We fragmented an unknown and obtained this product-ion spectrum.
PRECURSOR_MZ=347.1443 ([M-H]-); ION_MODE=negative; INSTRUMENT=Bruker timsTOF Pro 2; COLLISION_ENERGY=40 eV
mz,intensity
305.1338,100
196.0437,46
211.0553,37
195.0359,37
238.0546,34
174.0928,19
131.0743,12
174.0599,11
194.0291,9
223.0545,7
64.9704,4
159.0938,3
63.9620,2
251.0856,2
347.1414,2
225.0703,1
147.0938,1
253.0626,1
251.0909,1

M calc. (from [M-H]-): 347.1443 + 1.0073 = 348.1516 Da
Accurate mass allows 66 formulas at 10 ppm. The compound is C18H24N2O3S (+2.3 ppm, 8 rings plus double bonds).
Given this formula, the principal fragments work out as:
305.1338 C16H21N2O2S-, loss of ketene (C2H2O)
238.0546 C11H12NO3S-, loss of C7H11N
196.0437 C9H10NO2S-, loss of C9H13NO
195.0359 C9H9NO2S-, loss of C9H14NO
174.0928 C11H12NO-, loss of C7H11NO2S
For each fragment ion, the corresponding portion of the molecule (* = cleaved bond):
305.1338 *N1CCCc2ccc(S(=O)(=O)NCC3CC=CCC3)cc21
238.0546 *S(=O)(=O)c1ccc2c(c1)N(C(C)=O)CCC2
196.0437 *N1CCCc2ccc(S(*)(=O)=O)cc21
195.0359 *N1CCCc2ccc(S(*)(=O)=O)cc21
Top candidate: 1-acetyl-N-[(cyclohex-3-en-1-yl)methyl]-1,2,3,4-tetrahydroquinoline-7-sulfonamide, C18H24N2O3S, SMILES CC(=O)N1CCCc2ccc(S(=O)(=O)NCC3CC=CCC3)cc21
